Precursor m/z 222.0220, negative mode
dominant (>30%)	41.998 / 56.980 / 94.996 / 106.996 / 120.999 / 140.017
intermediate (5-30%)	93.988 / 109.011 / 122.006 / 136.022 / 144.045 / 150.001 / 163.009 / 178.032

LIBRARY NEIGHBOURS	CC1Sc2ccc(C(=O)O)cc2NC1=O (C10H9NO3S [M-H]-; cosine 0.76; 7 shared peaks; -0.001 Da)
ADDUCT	[M-H]-
CANDIDATE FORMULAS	C5H10ClN5OS (-0.8 ppm), C5H9F4NO2S (+1.2 ppm), C10H9NO3S (-4.7 ppm); 5 CHNOPSFCl formulas within 5 ppm
FORMULA	C10H9NO3S
FRAGMENTS	140.017 C6H6NOS-, 120.999 C6H3NS-, 106.996 C6H3S-, 56.980 C2HS-, 41.998 CNO-
NAME	4-oxo-2,3,4,5-tetrahydro-1,5-benzothiazepine-7-carboxylic acid
SMILES	c12cc(C(=O)O)ccc1SCCC(=O)N2
INSTRUMENT	Orbitrap ID-X
COLLISION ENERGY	NCE 60
